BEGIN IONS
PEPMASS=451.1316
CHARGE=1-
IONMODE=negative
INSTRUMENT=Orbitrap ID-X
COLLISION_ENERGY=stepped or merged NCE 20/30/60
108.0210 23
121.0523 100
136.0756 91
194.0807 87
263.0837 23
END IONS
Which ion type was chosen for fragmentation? [M+HCOO]-. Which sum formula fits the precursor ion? C24H23N2O5S-. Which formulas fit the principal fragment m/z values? 194.0807 C10H12NO3-, 136.0756 C8H10NO-, 108.0210 C6H4O2-. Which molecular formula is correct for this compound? C23H22N2O3S. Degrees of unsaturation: 14. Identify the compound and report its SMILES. COc1ccc(OCC(=O)N(C)C(c2cccs2)c2c[nH]c3ccccc23)cc1.
